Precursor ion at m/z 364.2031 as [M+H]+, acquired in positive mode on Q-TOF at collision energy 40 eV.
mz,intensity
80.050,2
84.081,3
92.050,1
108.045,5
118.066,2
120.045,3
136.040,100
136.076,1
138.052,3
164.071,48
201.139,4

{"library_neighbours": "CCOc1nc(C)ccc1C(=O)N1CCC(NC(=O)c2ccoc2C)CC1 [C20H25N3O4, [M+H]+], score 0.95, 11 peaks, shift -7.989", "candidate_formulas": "C22H25N3O2 (+3.2 ppm), C9H27F2N9O2S (-5.0 ppm), C16H30ClN3O4 (+9.2 ppm); 42 CHNOPSFCl formulas within 10 ppm", "formula": "C22H25N3O2", "fragments": "201.139 C13H17N2+; 164.071 C9H10NO2+; 136.040 C7H6NO2+; 108.045 C6H6NO+", "smiles": "c1(C(=O)N2CCC(c3c[nH]c4ccccc34)CC2)ccc(C)nc1OCC"}
